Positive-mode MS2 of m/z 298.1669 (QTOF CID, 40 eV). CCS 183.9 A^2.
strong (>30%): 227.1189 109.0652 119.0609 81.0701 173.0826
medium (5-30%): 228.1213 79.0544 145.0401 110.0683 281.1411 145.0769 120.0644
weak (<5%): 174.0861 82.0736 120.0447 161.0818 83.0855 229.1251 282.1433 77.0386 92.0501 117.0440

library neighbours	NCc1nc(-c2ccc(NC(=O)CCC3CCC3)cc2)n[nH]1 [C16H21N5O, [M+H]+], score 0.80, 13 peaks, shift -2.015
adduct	[M+H]+
formula	C16H19N5O
fragments	281.1411 C16H17N4O+; 173.0826 C9H9N4+; 109.0652 C7H9O+; 81.0701 C6H9+; 79.0544 C6H7+
smiles	NCc1nc(-c2ccc(NC(=O)C3C4CCCC43)cc2)n[nH]1
name	N-{4-[5-(aminomethyl)-1H-1,2,4-triazol-3-yl]phenyl}bicyclo[3.1.0]hexane-6-carboxamide
